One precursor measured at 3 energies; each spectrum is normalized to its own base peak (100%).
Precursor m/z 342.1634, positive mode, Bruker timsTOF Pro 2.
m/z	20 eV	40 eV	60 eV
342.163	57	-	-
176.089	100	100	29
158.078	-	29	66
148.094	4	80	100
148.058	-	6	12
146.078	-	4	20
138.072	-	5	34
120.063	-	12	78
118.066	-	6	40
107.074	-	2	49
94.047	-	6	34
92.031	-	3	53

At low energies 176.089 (C8H12F2NO+) dominates the spectrum; 148.094 (C7H12F2N+) does so at high energies.
1. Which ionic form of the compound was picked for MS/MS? [M+H]+
2. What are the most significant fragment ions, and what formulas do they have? 176.089 C8H12F2NO+; 158.078 C8H10F2N+; 148.094 C7H12F2N+; 148.058 C6H8F2NO+; 146.078 C7H10F2N+; 138.072 C8H9FN+; 120.063 C5H8F2N+; 94.047 C3H6F2N+
3. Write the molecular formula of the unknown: C16H21F2N3O3
4. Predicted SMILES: NC(=O)COc1cccc(NC(=O)C2CCN(CC(F)F)CC2)c1
